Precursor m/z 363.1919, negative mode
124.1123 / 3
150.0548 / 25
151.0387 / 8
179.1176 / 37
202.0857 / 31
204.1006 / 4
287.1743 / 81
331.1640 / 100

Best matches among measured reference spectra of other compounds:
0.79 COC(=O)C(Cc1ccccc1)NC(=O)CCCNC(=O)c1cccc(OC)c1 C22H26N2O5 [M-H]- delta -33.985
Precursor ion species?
[M-H]-
Neutral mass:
364.1998
Elemental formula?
C19H28N2O5
Parent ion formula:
C19H27N2O5-
Fragmentation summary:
331.1640 C18H23N2O4-, 287.1743 C17H23N2O2-, 179.1176 C10H15N2O-
Annotated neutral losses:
CH4O (methanol) to 331.1640
Functional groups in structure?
ester; amide; methoxy; benzene ring
Give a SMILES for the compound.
O=C(CCCNC(=O)c1ccc(OC)cc1)NC(CC(C)C)C(=O)OC
Any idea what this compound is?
methyl N-(4-(((4-methoxyphenyl)carbonyl)amino)butanoyl)leucinate
Which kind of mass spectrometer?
Orbitrap ID-X
CE:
NCE 20
